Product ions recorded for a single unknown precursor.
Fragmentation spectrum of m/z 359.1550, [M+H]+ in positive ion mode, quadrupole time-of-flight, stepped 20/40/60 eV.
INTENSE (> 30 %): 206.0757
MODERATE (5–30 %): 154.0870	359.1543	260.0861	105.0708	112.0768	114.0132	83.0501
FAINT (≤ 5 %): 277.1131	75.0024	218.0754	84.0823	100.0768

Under [M+H]+, neutral M equals 359.1550 - 1.0073 = 358.1477 Da.
Only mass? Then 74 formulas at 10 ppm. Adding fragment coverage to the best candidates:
C15H23FN4O3S +0.7 ppm, 100%
C16H27N2O3PS -0.8 ppm, 100%
C18H22N4O2S +3.8 ppm, 100%
Candidate C18H22N4O2S preferred (+3.8 ppm, RDBE 10); candidates such as C15H23FN4O3S achieve the same coverage only with more heteroatom kinds.
Fragment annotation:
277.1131 C13H17N4OS+, loss of C5H6O
260.0861 C13H14N3OS+, loss of C5H9NO
206.0757 C10H12N3S+, loss of C8H11NO2
154.0870 C8H12NO2+, loss of C10H11N3S
114.0132 C3H4N3S+, loss of C15H19NO2
112.0768 C6H10NO+, loss of C12H13N3OS
105.0708 C8H9+, loss of C10H14N4O2S
83.0501 C5H7O+, loss of C13H16N4OS
Fragment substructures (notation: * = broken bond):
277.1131 *NCCC(=O)Nc1nnc(Cc2ccc(C)cc2)s1
260.0861 *CCC(=O)Nc1nnc(Cc2ccc(C)cc2)s1
206.0757 *Nc1nnc(Cc2ccc(C)cc2)s1
154.0870 *C(=O)CCNC(=O)C1CCC1
Structure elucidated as Cc1ccc(Cc2nnc(NC(=O)CCNC(=O)C3CCC3)s2)cc1; its formula is C18H22N4O2S.
